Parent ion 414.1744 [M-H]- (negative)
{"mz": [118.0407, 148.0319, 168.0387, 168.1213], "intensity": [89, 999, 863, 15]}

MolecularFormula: C21H23F2N5O2. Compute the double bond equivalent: 12. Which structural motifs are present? amide; methoxy; tertiary amine; benzene ring; pyridine; pyrrolidine. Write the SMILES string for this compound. c1cc(C(=O)NCC(c2cccc(OC)c2)N2CCCC2)cn2c(C(F)F)nnc12. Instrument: Bruker timsTOF Pro 2. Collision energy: 40 eV. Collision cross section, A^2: 205.7.
